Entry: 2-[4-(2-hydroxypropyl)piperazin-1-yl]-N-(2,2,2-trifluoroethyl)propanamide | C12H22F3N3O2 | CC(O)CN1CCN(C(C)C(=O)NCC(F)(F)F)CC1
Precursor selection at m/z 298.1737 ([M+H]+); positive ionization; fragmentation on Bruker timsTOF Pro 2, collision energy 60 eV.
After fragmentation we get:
+++ (over 30%): 84.0820 [C5H10N+]; 97.0771 [C5H9N2+]; 112.1003 [C6H12N2+]. ++ (5 to 30%): 96.0817 [C6H10N+]; 99.0925 [C5H11N2+]; 111.0926 [C6H11N2+]; 114.0922 [C6H12NO+]; 142.1108 [C7H14N2O+]. + (up to 5%): 68.0507 [C4H6N+]; 70.0664 [C4H8N+]; 72.0826 [C4H10N+]; 82.0665 [C5H8N+]; 83.0617 [C4H7N2+]; 100.0766 [C5H10NO+]; 123.0925; 171.1496 [C9H19N2O+].
